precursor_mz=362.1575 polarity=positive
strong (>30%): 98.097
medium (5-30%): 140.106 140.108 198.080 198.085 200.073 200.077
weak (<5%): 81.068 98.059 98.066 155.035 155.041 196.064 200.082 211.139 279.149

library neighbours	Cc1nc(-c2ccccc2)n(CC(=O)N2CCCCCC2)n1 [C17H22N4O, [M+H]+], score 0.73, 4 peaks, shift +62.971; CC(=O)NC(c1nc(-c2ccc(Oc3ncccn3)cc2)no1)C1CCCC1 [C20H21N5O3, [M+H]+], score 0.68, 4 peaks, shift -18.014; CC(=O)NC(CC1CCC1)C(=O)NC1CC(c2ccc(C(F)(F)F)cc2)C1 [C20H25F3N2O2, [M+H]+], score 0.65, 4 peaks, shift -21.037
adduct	[M+Na]+
formula	C18H21N5O2
precursor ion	C18H21N5NaO2+
fragments	200.082 C11H10N3O+; 140.108 C8H14NO+; 98.097 C6H12N+; 98.059 C5H8NO+
groups	amide, tertiary amine, nitrile, benzene ring, piperidine
smiles	Cc1noc(C2CCN(CCC(=O)Nc3ccccc3C#N)CC2)n1
instrument	Bruker timsTOF Pro 2
collision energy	40 eV
ccs	178.8
